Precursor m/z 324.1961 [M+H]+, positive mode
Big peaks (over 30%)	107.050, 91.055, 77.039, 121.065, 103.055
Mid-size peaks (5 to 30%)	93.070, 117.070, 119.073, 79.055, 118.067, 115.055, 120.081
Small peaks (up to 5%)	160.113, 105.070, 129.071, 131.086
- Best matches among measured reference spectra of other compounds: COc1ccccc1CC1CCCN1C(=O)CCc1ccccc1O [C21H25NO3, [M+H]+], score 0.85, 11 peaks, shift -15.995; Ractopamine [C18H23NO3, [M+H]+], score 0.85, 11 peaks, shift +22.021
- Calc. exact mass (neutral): 323.1885
- Formulas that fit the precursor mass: C13H27ClFN5O (0.0 ppm), C21H25NO2 (+0.9 ppm), C11H23F2N7O2 (+2.1 ppm), C14H30NO5P (+8.2 ppm); 24 CHNOPSFCl formulas within 10 ppm
- So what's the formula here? C21H25NO2
- MS2 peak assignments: 121.065 C8H9O+, 107.050 C7H7O+, 103.055 C8H7+, 91.055 C7H7+, 77.039 C6H5+
- Inferred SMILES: CC1(C)CN(C(=O)CCc2cccc(O)c2)CC1c1ccccc1
- Which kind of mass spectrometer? Bruker timsTOF Pro 2
- CE: 60 eV
- CCS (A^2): 183.0
